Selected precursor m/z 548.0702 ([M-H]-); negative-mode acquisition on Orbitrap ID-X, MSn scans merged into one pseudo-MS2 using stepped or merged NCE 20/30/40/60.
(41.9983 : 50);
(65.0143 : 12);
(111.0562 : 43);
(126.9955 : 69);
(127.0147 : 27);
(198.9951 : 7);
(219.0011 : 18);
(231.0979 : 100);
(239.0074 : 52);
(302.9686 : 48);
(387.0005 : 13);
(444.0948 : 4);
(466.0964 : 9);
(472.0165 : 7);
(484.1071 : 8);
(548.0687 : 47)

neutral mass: 549.0784
candidate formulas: C21H22ClF2N3O8S (-1.7 ppm), C20H21ClFN3O12 (-4.2 ppm), C19H27ClF2NO9PS (-4.7 ppm), C34H13F2N3OS (+5.0 ppm); 337 CHNOPSFCl formulas within 5 ppm
formula: C21H22ClF2N3O8S
fragments: 126.9955 C6H4ClO-, 111.0562 C5H7N2O-, 41.9983 CNO-
diagnostic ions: 41.9983 = cyanate
smiles: c1c(S(=O)(=O)N2CCN(C(=O)OCCOC)CC2C(=O)NO)cc(F)c(Oc2ccc(Cl)cc2)c1F
